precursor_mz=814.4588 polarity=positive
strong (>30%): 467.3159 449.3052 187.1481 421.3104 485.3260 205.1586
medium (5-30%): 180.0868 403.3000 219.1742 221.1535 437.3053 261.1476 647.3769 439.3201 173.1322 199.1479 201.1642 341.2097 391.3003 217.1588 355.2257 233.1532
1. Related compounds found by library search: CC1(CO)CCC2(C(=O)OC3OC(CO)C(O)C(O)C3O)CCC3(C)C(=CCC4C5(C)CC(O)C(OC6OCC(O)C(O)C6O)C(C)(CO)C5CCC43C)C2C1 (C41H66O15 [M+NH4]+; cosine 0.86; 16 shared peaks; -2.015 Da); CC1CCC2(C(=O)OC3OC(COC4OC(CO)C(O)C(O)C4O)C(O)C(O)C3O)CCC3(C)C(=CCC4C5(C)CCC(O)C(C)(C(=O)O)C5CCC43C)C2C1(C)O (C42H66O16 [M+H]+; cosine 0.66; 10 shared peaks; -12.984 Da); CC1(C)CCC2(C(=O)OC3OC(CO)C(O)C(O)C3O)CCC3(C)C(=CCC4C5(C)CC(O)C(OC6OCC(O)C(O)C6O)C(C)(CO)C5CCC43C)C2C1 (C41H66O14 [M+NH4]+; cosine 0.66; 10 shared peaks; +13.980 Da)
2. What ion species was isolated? [M+NH4]+
3. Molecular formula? C41H64O15
4. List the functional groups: ester; aldehyde; alcohol; glycoside
5. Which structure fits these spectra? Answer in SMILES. CC1(C=O)CCC2(C(=O)OC3OC(CO)C(O)C(O)C3O)CCC3(C)C(=CCC4C5(C)CC(O)C(OC6OCC(O)C(O)C6O)C(C)(CO)C5CCC43C)C2C1
6. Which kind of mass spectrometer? Orbitrap ID-X
7. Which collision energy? 20% (normalized)
